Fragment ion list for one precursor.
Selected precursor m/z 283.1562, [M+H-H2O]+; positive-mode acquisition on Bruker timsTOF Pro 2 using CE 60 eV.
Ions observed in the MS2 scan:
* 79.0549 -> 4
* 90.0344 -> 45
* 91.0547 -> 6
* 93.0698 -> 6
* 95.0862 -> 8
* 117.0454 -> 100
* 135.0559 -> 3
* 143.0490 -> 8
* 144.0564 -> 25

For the [M+H-H2O]+ case the neutral comes to 283.1562 + 17.0033 = 300.1595 Da.
We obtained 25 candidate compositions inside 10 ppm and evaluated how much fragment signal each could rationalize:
C13H21FN4O3 -0.9 ppm, 96%
C16H20N4O2 +2.9 ppm, 100%
C9H17FN10O +8.0 ppm, 100%
Result: C16H20N4O2 (+2.9 ppm, RDBE 9). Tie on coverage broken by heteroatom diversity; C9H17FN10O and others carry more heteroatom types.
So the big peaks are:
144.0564 C8H6N3+, loss of C8H13NO
117.0454 C7H5N2+, loss of C9H14N2O
95.0862 C7H11+, loss of C9H8N4O
93.0698 C7H9+, loss of C9H10N4O
91.0547 C7H7+, loss of C9H12N4O
90.0344 C6H4N+, loss of C10H15N3O
79.0549 C6H7+, loss of C10H12N4O
Note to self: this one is O=C(NCC1(O)CCCCC1)c1cccc(-n2cccn2)n1, C16H20N4O2.
